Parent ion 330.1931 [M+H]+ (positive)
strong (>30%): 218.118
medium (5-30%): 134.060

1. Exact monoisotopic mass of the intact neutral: 329.1852
2. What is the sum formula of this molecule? C17H23N5O2
3. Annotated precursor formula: C17H24N5O2+
4. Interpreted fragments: 218.118 C13H16NO2+, 134.060 C8H8NO+
5. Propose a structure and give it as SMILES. Cc1cc(C(=O)NCc2cnn(C)n2)ccc1NC(=O)CC(C)C
6. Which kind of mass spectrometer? Bruker timsTOF Pro 2
7. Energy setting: 20 eV
8. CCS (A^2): 266.2
